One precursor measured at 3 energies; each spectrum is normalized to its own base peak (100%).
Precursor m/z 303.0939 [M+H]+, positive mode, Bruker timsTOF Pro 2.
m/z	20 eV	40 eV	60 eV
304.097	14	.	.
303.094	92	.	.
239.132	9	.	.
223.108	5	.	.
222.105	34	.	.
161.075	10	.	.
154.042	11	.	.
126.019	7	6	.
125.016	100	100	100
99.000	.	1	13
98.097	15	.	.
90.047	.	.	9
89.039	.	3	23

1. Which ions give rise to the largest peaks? 125.016 C7H6Cl+, 98.097 C6H12N+, 89.039 C7H5+
2. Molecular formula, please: C13H19ClN2O2S
3. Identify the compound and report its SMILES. NCC1CCCC1NS(=O)(=O)Cc1ccccc1Cl
